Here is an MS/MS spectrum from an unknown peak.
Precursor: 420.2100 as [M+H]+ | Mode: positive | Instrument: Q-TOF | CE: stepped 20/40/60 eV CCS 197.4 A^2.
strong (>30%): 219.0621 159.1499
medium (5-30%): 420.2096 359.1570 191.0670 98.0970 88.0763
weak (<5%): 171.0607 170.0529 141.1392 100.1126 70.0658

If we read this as [M+H]+, the neutral should be 420.2100 - 1.0073 = 419.2027 Da.
107 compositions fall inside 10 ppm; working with C22H27F2N3O3 (+1.6 ppm; RDBE 10).
Major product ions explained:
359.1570 C20H21F2N2O2+, loss of C2H7NO
219.0621 C13H9F2O+, loss of C9H19N3O2
191.0670 C12H9F2+, loss of C10H19N3O3
171.0607 C12H8F+, loss of C10H20FN3O3
159.1499 C8H19N2O+, loss of C14H9F2NO2
98.0970 C6H12N+, loss of C16H16F2N2O3
88.0763 C4H10NO+, loss of C18H18F2N2O2
Which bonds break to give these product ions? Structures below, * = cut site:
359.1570 *CCN(CC(*)(C)C)C(=O)NCc1ccc(Oc2ccccc2F)c(F)c1
219.0621 *Cc1ccc(Oc2ccccc2F)c(F)c1
159.1499 *N1CCN(CCO)C(C)(C)C1
88.0763 *CCN(*)CCO
We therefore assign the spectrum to CC1(C)CN(C(=O)NCc2ccc(Oc3ccccc3F)c(F)c2)CCN1CCO, a compound of formula C22H27F2N3O3.
Heads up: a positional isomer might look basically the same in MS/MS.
